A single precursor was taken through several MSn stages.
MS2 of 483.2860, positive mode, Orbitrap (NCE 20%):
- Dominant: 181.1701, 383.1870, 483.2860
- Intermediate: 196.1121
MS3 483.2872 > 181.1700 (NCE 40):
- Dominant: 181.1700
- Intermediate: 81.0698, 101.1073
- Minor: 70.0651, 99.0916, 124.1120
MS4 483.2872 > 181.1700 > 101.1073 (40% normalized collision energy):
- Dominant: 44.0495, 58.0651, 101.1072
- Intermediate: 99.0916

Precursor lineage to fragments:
C29H35N6O+ -(C18H14N4O)-> C11H21N2+ -(C6H8)-> C5H13N2+
adduct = [M+H]+
formula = C29H34N6O
smiles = c1cc(-c2cn(C3CCC(N4CCN(C)CC4)CC3)c3ncnc(N)c23)ccc1Oc1ccccc1
